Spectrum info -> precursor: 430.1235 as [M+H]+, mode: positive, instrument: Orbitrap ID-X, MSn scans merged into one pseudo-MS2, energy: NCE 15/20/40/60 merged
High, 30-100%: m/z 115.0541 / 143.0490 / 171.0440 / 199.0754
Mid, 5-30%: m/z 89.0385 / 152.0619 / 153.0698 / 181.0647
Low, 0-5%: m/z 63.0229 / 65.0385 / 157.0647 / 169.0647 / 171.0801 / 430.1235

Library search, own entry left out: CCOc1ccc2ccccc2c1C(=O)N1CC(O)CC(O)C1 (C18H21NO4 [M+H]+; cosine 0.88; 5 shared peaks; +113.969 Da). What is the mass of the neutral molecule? 429.1159. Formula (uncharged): C21H20FN3O4S. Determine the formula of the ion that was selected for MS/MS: C21H21FN3O4S+. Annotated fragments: 199.0754 C13H11O2+; 181.0647 C13H9O+; 171.0440 C11H7O2+; 143.0490 C10H7O+; 115.0541 C9H7+. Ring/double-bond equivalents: 13. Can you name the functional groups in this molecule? amide; aniline nitrogen; sulfonamide; benzene ring; aryl fluoride. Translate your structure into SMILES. CCOc1ccc2ccccc2c1C(=O)Nc1cc2c(cc1F)N(C)S(=O)(=O)N2C.
